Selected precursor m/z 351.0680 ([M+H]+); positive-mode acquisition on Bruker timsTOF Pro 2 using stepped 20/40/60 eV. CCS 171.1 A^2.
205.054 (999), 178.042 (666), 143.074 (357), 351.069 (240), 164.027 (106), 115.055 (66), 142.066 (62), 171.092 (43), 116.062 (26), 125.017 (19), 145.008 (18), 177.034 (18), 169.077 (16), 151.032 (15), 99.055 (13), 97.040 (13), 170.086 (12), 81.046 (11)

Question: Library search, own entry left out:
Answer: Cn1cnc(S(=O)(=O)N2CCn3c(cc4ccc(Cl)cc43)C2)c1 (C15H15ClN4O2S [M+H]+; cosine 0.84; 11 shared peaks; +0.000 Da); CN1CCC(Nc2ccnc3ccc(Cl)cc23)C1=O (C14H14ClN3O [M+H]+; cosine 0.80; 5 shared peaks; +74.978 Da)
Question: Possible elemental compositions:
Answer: C15H15ClN4O2S (+0.9 ppm), C14H13F3O7 (-1.8 ppm), C13H11FN6O3S (+2.8 ppm), C11H8F2N10S (-4.3 ppm), C11H15ClN4O7 (-6.3 ppm); 134 CHNOPSFCl formulas within 10 ppm
Question: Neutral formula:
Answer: C15H15ClN4O2S
Question: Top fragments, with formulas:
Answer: 178.042 C10H9ClN+, 171.092 C11H11N2+, 143.074 C10H9N+, 142.066 C10H8N+
Question: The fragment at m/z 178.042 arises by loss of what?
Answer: C5H7N3O2S
Question: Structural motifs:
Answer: sulfonamide; benzene ring; indole; pyrazole; aryl chloride
Question: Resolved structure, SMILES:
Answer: Cn1cc(S(=O)(=O)N2CCn3c(cc4ccc(Cl)cc43)C2)cn1
